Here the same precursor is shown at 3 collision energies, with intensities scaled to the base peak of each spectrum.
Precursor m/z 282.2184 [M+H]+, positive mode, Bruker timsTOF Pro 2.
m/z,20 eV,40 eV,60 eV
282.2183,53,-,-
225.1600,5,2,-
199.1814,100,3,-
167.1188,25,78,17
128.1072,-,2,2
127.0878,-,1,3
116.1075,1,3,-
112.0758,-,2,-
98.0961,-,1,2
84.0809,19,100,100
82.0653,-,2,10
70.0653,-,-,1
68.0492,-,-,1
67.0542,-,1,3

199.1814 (C11H23N2O+) is most intense at low collision energy but is overtaken by 84.0809 (C5H10N+) at high collision energy.
Identify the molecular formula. C15H27N3O2
Give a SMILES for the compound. CC1CN(CC2CCCN2C(=O)NC2CC2)CC(C)O1
Structure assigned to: N-cyclopropyl-2-[(2,6-dimethylmorpholin-4-yl)methyl]pyrrolidine-1-carboxamide
